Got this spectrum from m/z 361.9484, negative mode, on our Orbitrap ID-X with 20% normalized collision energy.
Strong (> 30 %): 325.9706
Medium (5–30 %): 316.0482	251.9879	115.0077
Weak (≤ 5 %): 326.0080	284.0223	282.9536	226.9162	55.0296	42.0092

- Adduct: [M+Cl]-
- Composition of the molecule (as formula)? C10H10BrN5OS
- Exercise: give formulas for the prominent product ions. 325.9706 C10H9BrN5OS-; 115.0077 C2H3N4S-
- Write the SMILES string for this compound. Cn1nnnc1SCC(=O)Nc1cccc(Br)c1
- Name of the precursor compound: N-(3-bromophenyl)-2-[(1-methyl-1H-tetraazol-5-yl)sulfanyl]acetamide
